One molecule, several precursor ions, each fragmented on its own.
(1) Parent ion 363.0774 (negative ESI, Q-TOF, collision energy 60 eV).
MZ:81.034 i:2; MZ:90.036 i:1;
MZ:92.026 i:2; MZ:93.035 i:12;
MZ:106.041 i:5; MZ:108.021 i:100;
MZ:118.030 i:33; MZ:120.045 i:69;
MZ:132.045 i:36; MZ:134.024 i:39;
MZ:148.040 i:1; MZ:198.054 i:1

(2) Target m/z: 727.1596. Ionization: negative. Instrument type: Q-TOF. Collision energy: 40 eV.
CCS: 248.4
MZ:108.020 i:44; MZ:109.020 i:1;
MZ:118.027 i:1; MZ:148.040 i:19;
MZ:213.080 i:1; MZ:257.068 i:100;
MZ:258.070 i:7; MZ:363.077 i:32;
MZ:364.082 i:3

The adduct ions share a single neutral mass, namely 364.0847 from 363.0774 as [M-H]-; 364.0834 from 727.1596 as [2M-H]-.
formula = C15H16N4O5S
fragments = from the [M-H]- precursor, 134.024 C7H4NO2-, 132.045 C8H6NO-, 120.045 C7H6NO-, 118.030 C7H4NO-, 108.021 C4H2N3O-
smiles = CS(=O)(=O)CCn1ccc(NC(=O)Cn2c(=O)oc3ccccc32)n1
name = N-[1-(2-methanesulfonylethyl)-1H-pyrazol-3-yl]-2-(2-oxo-2,3-dihydro-1,3-benzoxazol-3-yl)acetamide
